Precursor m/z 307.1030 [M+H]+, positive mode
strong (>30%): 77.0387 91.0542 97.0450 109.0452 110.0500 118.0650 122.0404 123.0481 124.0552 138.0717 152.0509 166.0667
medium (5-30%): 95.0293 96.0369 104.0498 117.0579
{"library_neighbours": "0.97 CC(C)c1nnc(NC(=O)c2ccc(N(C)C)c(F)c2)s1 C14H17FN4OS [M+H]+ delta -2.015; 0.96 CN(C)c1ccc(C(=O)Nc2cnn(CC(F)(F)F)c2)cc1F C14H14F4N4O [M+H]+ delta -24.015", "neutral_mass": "306.0951", "formula": "C14H15FN4OS", "smiles": "CN(C)c1ccc(C(=O)Nc2nnc(C3CC3)s2)cc1F", "instrument": "Bruker timsTOF Pro 2", "collision_energy": "60 eV", "ccs": "172.3"}
